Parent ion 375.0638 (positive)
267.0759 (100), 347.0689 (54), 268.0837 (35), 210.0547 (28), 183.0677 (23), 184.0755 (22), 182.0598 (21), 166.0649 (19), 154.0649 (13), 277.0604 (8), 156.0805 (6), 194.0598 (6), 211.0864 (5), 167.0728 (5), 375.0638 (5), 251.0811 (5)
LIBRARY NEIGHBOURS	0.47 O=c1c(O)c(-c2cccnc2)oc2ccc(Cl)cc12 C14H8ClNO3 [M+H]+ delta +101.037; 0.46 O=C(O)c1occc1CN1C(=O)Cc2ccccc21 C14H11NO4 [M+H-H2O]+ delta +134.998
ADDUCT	[M+H]+
FORMULA	C17H14N2O6S
RDBE	12
CLASS	Organoheterocyclic compounds > Benzopyrans > 1-benzopyrans
SMILES	CS(=O)(=O)Nc1cc2occ(NC=O)c(=O)c2cc1Oc1ccccc1
NAME	Iguratimod
INSTRUMENT	Orbitrap ID-X, MSn scans merged into one pseudo-MS2
COLLISION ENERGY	NCE 20/30/40/60 merged
